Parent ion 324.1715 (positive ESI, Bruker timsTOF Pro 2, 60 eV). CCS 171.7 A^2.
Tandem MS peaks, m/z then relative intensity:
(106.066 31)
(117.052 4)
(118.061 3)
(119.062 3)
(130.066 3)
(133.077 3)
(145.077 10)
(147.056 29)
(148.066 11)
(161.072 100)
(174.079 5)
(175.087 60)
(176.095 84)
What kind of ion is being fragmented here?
[M+H]+
Neutral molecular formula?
C19H21N3O2
Top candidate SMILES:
CC(=O)Nc1ccccc1CN1CCN2CCOc3cccc1c32
